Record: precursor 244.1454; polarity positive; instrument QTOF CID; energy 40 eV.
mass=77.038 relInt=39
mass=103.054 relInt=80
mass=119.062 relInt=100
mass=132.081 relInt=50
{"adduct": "[M+H-H2O]+", "neutral_mass": "261.1477", "candidate_formulas": "C11H20FN3O3 (-0.7 ppm), C12H24NO3P (-2.6 ppm), C14H19N3O2 (+3.7 ppm), C9H19F4N3O (+8.7 ppm), C11H23N3O2S (-9.2 ppm); 9 CHNOPSFCl formulas within 10 ppm", "formula": "C14H19N3O2", "fragments": "132.081 C9H10N+, 119.062 C7H7N2+, 103.054 C8H7+, 77.038 C6H5+", "groups": "amide, lactam, aniline nitrogen, benzene ring", "smiles": "CCCNc1ccccc1NC(=O)C1CCC(=O)N1"}
